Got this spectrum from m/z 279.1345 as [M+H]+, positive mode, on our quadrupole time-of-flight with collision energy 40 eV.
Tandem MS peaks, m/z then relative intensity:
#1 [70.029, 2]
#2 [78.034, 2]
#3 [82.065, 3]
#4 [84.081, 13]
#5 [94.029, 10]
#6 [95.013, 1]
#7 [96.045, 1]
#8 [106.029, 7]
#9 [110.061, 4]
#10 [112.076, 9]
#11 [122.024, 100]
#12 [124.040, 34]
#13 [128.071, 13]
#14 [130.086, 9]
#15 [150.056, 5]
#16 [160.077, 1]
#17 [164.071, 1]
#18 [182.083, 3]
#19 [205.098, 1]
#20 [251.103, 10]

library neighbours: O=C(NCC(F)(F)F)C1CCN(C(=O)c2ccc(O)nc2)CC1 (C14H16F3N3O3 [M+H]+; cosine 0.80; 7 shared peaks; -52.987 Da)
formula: C14H18N2O4
precursor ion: C14H19N2O4+
fragments: 251.103 C12H15N2O4+; 128.071 C6H10NO2+; 124.040 C6H6NO2+; 122.024 C6H4NO2+; 84.081 C5H10N+
neutral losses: C2H4 (ethylene) to 251.103
diagnostic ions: 84.081 = tetrahydropyridinium (piperidine type)
smiles: CCOc1ccc(C(=O)N2CCCC(C(=O)O)C2)cn1
